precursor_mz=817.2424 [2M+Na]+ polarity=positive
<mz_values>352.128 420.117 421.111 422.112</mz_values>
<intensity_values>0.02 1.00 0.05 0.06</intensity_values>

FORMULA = C21H23N3OS2
INSTRUMENT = Bruker timsTOF Pro 2
COLLISION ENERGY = 20 eV
CCS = 273.5
